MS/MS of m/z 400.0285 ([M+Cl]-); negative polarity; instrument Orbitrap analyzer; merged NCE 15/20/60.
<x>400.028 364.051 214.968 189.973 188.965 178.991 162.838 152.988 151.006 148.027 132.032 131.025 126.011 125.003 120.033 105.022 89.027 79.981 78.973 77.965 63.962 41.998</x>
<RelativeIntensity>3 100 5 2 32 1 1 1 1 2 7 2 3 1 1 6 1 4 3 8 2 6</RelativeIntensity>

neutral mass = 365.0601
formula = C16H16ClN3O3S
neutral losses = ClH (hydrogen chloride) to 364.051
smiles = c1c(C(=O)NN2c3ccccc3CC2C)ccc(Cl)c1S(N)(=O)=O
name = Indapamide
